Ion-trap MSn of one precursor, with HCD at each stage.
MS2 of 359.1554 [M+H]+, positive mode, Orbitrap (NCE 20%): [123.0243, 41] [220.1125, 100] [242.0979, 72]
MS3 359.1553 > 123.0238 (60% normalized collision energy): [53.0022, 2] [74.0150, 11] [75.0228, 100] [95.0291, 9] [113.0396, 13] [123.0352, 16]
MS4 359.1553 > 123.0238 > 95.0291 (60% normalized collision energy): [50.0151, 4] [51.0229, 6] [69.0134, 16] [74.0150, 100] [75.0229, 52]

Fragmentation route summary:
C23H20FN2O+ -(C16H16N2)-> C7H4FO+ -(CO)-> C6H4F+
formula	C23H19FN2O
smiles	O=C(NCC(c1ccccc1)c1c[nH]c2ccccc12)c1ccccc1F
name	2-fluoro-N-[2-(1H-indol-3-yl)-2-phenylethyl]benzamide
